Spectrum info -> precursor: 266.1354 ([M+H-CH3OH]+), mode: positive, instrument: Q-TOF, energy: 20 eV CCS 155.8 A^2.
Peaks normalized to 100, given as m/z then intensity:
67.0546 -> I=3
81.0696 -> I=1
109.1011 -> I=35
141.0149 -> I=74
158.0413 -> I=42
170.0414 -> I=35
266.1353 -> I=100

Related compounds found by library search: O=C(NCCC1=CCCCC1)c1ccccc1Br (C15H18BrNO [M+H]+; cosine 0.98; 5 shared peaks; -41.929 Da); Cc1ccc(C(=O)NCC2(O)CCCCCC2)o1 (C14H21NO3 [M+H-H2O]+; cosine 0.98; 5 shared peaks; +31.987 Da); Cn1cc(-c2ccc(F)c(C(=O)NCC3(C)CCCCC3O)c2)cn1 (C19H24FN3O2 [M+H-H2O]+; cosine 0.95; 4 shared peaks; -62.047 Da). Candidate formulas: C11H27N3O2S2 (-0.4 ppm), C16H21F2NO2 (+1.0 ppm), C10H23N3O7 (+2.5 ppm), C13H28ClNO2S (+4.7 ppm); 19 CHNOPSFCl formulas within 10 ppm. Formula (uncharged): C16H21F2NO2. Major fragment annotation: 158.0413 C7H6F2NO+; 141.0149 C7H3F2O+; 109.1011 C8H13+. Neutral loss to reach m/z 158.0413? C8H12. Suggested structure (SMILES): COCCC1(CNC(=O)c2cc(F)ccc2F)CCCC1.
